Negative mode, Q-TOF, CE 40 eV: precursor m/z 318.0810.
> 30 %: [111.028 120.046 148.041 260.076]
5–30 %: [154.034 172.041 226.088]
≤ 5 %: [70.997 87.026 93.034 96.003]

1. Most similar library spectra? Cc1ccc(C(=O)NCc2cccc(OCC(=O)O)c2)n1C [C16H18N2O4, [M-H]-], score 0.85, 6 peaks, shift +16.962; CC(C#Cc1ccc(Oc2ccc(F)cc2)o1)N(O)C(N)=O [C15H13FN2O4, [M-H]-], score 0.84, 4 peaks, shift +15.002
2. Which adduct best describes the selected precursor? [M-H]-
3. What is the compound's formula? C16H17NO4S
4. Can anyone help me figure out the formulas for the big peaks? 260.076 C14H14NO2S-; 172.041 C10H6NO2-; 154.034 C7H8NOS-; 148.041 C8H6NO2-; 120.046 C7H6NO-; 111.028 C6H7S-; 93.034 C6H5O-
5. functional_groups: carboxylic acid; amide; benzene ring; thiophene
6. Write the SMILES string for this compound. Cc1scc(C(=O)NCc2cccc(OCC(=O)O)c2)c1C
7. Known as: 2-(3-{[(4,5-dimethylthiophen-3-yl)formamido]methyl}phenoxy)acetic acid
